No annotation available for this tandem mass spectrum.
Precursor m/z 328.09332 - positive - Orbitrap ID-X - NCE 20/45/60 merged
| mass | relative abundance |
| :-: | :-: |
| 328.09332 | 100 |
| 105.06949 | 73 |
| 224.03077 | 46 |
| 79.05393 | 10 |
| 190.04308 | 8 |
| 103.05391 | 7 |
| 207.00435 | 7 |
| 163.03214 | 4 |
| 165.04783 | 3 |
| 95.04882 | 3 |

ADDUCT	[M+H]+
FORMULA	C17H17N3S2
SMILES	Nc1nc(SCCc2ccccc2)nc2sc3c(c12)CCC3
